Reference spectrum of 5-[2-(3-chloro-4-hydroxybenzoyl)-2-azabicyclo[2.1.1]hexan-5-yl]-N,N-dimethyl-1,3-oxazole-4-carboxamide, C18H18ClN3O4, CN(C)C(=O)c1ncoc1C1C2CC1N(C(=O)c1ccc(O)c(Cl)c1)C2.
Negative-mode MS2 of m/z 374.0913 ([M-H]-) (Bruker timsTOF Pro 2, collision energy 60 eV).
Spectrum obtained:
SMALL [0-5%]: 167.999 / 120.045 [C7H6NO-] / 92.050 [C6H6N-] / 111.056 [C5H7N2O-] / 81.022 / 220.017 [C11H7ClNO2-] / 153.983 / 66.033 [C4H4N-] / 147.057 [C8H7N2O-]. MEDIUM [5-30%]: 140.003 / 126.995 [C6H4ClO-] / 108.008 [C5H2NO2-] / 130.030 [C8H4NO-] / 158.024 [C9H4NO2-]. LARGE [30-100%]: 125.987 / 194.001 [C9H5ClNO2-].
Collision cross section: 182.5
